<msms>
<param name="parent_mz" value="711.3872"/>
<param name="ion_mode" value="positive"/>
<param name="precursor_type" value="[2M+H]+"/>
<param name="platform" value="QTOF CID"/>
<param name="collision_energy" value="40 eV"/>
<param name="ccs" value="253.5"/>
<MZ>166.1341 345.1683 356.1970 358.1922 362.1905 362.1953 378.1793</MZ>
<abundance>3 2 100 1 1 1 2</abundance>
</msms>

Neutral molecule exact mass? 355.1896. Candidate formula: C20H25N3O3. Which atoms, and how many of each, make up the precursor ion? C40H51N6O6+. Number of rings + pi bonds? 10. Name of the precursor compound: 3-(2,3-dihydro-1,4-benzodioxin-6-yl)-1-[3-(3-methyl-1H-pyrazol-5-yl)piperidin-1-yl]propan-1-one. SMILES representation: c1(C2CCCN(C(=O)CCc3ccc4c(c3)OCCO4)C2)cc(C)n[nH]1.
